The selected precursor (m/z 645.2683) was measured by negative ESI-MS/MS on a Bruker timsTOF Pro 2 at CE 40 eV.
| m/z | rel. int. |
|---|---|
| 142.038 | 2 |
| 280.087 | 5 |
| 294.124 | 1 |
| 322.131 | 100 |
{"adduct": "[2M-H]-", "formula": "C17H17N5O2", "precursor_ion": "C34H33N10O4-", "fragments": "322.131 C17H16N5O2-", "smiles": "CC(C)Oc1ccc(C(=O)Nc2cccc(-c3nnc[nH]3)c2)cn1"}
